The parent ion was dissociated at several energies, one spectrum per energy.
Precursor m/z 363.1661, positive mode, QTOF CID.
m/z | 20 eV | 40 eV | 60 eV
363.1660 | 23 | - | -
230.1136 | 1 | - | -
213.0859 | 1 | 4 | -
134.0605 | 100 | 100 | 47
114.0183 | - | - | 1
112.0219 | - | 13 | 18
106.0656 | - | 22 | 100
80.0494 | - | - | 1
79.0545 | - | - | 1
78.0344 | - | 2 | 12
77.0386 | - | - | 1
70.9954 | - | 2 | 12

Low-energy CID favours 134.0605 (C8H8NO+), whereas high-energy CID favours 106.0656 (C7H8N+).
Adduct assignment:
[M+H]+
Peak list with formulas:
134.0605 C8H8NO+, 112.0219 C5H6NS+, 106.0656 C7H8N+, 78.0344 C5H4N+
What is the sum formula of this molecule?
C18H23FN4OS
Which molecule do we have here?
N-{[(2S,4S)-4-fluoro-1-[(2-methyl-1,3-thiazol-4-yl)methyl]pyrrolidin-2-yl]methyl}-3-(pyridin-2-yl)propanamide
Assigned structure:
Cc1nc(CN2CC(F)CC2CNC(=O)CCc2ccccn2)cs1
